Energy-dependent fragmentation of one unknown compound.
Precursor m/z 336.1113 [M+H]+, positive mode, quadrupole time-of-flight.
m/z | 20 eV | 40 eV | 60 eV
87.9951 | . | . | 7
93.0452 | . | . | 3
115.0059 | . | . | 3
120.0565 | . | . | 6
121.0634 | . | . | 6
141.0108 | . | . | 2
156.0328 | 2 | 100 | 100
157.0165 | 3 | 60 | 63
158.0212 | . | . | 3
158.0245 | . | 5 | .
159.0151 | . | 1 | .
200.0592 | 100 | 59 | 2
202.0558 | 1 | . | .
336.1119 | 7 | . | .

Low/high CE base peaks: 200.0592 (C8H11ClN3O+) / 156.0328 (C6H7ClN3+).
FORMULA	C16H18ClN3O3
SMILES	COc1ccc2c(c1)CN(C(=O)c1nn(C)c(C)c1Cl)CCO2
